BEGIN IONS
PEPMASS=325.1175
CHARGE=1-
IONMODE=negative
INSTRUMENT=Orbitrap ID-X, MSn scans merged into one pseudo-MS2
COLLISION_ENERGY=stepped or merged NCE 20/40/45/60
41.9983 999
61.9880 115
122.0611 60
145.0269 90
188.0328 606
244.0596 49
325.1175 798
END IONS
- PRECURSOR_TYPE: [M-H]-
- Formula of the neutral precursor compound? C16H17F3N2O2
- Annotate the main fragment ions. 188.0328 C8H5F3NO-; 145.0269 C7H4F3-; 41.9983 CNO-
- Identify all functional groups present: amide, alcohol, benzene ring, trifluoromethyl
- Give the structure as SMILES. Cn1cccc1C(O)CCNC(=O)c1cccc(C(F)(F)F)c1
